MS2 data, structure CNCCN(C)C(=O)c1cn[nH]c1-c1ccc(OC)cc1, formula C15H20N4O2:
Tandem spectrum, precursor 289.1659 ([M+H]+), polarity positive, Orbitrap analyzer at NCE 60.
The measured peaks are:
201.0660: 100 (C11H9N2O2+), 174.0552: 63, 146.0600: 55, 58.0651: 41 (C3H8N+), 158.0474: 20 (C9H6N2O+), 186.0425: 18 (C10H6N2O2+), 214.0977: 16 (C12H12N3O+), 158.0604: 10 (C10H8NO+), 243.1005: 9 (C13H13N3O2+), 163.0498: 8, 145.0649: 7, 144.0553: 7
